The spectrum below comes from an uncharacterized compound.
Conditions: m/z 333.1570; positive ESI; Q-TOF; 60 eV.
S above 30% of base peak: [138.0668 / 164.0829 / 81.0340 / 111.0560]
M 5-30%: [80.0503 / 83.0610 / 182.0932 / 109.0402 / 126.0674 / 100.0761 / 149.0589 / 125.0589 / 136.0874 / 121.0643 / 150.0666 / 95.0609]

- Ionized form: [M+H]+
- Write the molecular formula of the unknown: C16H20N4O4
- Resolved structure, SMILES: c1cc(CC(=O)N2CCOC(CNc3nccn(C)c3=O)C2)co1
